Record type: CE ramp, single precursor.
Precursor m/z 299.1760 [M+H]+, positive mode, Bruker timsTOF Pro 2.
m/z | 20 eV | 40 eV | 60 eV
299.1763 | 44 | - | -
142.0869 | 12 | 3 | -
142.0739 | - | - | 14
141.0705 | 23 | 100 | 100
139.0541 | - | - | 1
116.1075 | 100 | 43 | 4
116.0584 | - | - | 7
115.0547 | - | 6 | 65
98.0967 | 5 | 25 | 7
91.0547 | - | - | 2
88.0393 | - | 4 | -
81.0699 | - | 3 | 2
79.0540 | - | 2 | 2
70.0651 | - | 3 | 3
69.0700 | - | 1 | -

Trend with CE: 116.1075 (C6H14NO+) dominant early, 141.0705 (C11H9+) dominant late.
Peak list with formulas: 142.0869 C7H12NO2+; 141.0705 C11H9+; 116.1075 C6H14NO+; 98.0967 C6H12N+. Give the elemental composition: C18H22N2O2. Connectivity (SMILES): O=C(NCc1ccc2ccccc2c1)N1CCCC(CO)C1. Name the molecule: 3-(hydroxymethyl)-N-[(naphthalen-2-yl)methyl]piperidine-1-carboxamide.
